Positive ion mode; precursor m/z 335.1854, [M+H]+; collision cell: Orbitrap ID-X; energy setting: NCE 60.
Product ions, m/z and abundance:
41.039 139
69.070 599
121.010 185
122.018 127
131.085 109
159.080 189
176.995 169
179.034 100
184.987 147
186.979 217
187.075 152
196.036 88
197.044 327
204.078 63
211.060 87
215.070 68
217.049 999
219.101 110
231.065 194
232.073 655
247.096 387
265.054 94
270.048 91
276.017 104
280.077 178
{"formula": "C19H26O5", "groups": "ester, methoxy, benzene ring", "smiles": "COC(=O)c1c2c(c(OC)c3c1CCC(C)(C)O3)OC(C)(C)CC2"}
